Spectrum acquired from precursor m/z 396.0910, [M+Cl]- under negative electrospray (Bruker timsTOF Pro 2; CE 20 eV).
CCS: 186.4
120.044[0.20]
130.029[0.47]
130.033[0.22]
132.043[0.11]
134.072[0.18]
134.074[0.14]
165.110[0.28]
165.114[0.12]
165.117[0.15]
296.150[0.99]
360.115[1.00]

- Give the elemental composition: C16H19N5O3S
- Composition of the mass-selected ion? C16H19ClN5O3S-
- Determine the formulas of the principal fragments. 360.115 C16H18N5O3S-, 165.114 C8H13N4-, 134.072 C7H8N3-, 120.044 C7H6NO-
- From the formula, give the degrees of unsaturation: 10
- What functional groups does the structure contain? tertiary amine, sulfonamide, benzene ring, piperazine, imidazole
- Putative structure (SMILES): CN1CCN(S(=O)(=O)Cc2noc3ccccc23)CC1c1ncc[nH]1
- What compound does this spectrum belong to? 3-({[3-(1H-imidazol-2-yl)-4-methylpiperazin-1-yl]sulfonyl}methyl)-1,2-benzoxazole
